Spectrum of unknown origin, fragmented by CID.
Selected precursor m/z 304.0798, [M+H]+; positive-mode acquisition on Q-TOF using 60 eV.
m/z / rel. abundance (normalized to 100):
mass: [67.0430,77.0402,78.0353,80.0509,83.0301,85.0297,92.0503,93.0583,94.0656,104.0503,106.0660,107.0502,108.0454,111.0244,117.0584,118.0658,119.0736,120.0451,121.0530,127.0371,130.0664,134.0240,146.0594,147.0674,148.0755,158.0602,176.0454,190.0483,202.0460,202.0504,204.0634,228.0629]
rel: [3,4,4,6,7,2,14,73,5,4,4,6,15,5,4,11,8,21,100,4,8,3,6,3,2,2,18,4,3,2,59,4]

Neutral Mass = 303.0718
Precursor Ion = C13H13F3NO4+
Fragments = 204.0634 C9H9F3NO+; 176.0454 C8H7F3O+; 146.0594 C9H8NO+; 94.0656 C6H8N+; 83.0301 C2H5F2O+
Formula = C13H12F3NO4
Rdbe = 7
Groups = carboxylic acid, lactam, benzene ring, trifluoromethyl
Smiles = O=C(O)C1CC(=O)N(c2ccc(OCC(F)(F)F)cc2)C1
Name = 5-oxo-1-[4-(2,2,2-trifluoroethoxy)phenyl]pyrrolidine-3-carboxylic acid
